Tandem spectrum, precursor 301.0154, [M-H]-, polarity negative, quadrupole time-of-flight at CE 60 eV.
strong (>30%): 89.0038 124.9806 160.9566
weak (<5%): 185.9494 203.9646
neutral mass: 302.0225
formula: C12H12Cl2N2O3
precursor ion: C12H11Cl2N2O3-
fragments: 160.9566 C6H3Cl2O-; 124.9806 C6H2ClO-; 89.0038 C6HO-
smiles: CN1CC(NC(=O)c2cc(Cl)cc(Cl)c2O)CC1=O
